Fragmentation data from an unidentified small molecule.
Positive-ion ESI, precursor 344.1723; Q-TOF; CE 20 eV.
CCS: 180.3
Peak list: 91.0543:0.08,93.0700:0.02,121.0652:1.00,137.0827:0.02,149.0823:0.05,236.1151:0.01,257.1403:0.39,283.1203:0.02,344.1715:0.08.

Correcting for [M+H]+, the parent compound comes out at 344.1723 - 1.0073 = 343.1650 Da.
Against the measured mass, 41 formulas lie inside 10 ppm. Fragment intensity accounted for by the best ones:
C14H22FN5O4 -1.6 ppm, 100%
C17H21N5O3 +1.7 ppm, 100%
C17H29NO2S2 +3.1 ppm, 100%
C15H26N3O4P -3.1 ppm, 100%
C16H25NO7 +5.6 ppm, 100%
Although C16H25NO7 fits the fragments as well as C17H21N5O3 does, the formula is C17H21N5O3 (+1.7 ppm, RDBE 10).
So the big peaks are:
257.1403 C14H17N4O+, loss of C3H5NO2
149.0823 C7H9N4+, loss of C10H13NO3
121.0652 C8H9O+, loss of C9H13N5O2
91.0543 C7H7+, loss of C10H15N5O3; benzyl/tropylium
Putative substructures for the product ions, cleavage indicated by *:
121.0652 *Cc1ccccc1OC
91.0543 *Cc1ccccc1*
Identification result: 3-[1-(2-cyanoethyl)-1H-pyrazol-3-yl]-1-(2-hydroxyethyl)-1-[(2-methoxyphenyl)methyl]urea (C17H21N5O3) with SMILES COc1ccccc1CN(CCO)C(=O)Nc1ccn(CCC#N)n1.
